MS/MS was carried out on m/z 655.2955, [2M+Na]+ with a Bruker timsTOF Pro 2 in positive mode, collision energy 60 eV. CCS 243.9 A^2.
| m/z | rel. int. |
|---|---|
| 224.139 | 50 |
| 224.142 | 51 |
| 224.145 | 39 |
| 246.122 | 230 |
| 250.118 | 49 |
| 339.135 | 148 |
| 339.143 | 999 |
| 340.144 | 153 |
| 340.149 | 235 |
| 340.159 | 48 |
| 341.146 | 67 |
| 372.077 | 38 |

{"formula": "C16H20N4O3", "fragments": "339.143 C16H20N4NaO3+, 250.118 C12H16N3O3+, 246.122 C11H17N3NaO2+, 224.139 C11H18N3O2+", "smiles": "C(C)OC(=O)c1cnn(C2CCCN(C(=O)c3ccc[nH]3)C2)c1"}
